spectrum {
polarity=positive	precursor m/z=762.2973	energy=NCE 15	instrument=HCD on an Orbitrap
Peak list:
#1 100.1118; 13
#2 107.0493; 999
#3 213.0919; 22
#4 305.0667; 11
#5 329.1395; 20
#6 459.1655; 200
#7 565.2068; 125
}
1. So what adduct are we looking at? [M+NH4]+
2. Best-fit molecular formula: C37H44O16
3. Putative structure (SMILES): c1cc(O)ccc1CC(O)(C(=O)OC(C)C(O)(Cc1ccc(O)cc1)C(=O)OCc1ccc(OC2OC(CO)C(O)C(O)C2O)cc1)C(C)OC(C)=O
